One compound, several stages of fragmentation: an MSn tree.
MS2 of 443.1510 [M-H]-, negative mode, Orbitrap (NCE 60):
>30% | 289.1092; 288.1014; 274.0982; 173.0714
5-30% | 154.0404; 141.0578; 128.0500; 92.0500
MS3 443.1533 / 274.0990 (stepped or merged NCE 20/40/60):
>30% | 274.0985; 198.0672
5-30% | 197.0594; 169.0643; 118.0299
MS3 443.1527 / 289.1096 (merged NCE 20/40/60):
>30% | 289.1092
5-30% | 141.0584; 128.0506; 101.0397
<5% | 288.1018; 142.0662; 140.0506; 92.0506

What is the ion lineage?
C25H20FN4O3-, minus C8H8FNO2 gives C17H12N3O-
C25H20FN4O3-, minus C8H7FO2 gives C17H13N4O-
FORMULA	C25H21FN4O3
SMILES	COc1cccc(C(=O)NN=C(c2ccccc2F)c2c(C)[nH]n(-c3ccccc3)c2=O)c1
NAME	N'-[(2-fluorophenyl)(5-hydroxy-3-methyl-1-phenyl-1H-pyrazol-4-yl)methylene]-3-methoxybenzohydrazide
